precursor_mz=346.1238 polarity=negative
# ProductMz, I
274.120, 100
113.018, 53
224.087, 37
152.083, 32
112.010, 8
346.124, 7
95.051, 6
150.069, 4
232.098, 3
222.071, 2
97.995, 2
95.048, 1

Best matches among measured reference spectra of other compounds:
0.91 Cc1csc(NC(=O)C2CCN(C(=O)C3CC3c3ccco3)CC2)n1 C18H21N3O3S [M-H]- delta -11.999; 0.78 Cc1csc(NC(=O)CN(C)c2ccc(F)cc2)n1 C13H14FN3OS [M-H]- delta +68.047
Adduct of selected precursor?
[M-H]-
Molecular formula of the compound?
C17H21N3O3S
Propose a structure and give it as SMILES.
Cc1csc(NC(=O)C2CCN(C(=O)CCc3ccco3)CC2)n1
Compound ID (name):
1-[3-(furan-2-yl)propanoyl]-N-(4-methyl-1,3-thiazol-2-yl)piperidine-4-carboxamide
Instrument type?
Bruker timsTOF Pro 2
Which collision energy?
40 eV
Collision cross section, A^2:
191.7
